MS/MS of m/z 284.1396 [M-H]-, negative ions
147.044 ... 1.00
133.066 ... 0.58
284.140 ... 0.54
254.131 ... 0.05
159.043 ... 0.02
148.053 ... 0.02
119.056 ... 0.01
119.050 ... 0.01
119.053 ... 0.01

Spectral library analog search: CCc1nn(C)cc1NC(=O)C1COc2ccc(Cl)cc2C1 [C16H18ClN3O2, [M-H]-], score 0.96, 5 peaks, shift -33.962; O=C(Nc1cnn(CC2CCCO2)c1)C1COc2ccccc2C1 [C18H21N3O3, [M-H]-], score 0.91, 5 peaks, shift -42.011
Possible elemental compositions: C16H19N3O2 (-3.0 ppm), C9H24FN5S2 (+4.1 ppm), C14H18F3N3 (+5.6 ppm), C14H24NO3P (-8.8 ppm), C15H24ClNO2 (-9.4 ppm); 21 CHNOPSFCl formulas within 10 ppm
Give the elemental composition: C16H19N3O2
Compound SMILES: Cc1nn(C)c(C)c1NC(=O)C1COc2ccccc2C1
MS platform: Bruker timsTOF Pro 2
CE: 20 eV
Collision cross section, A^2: 172.8
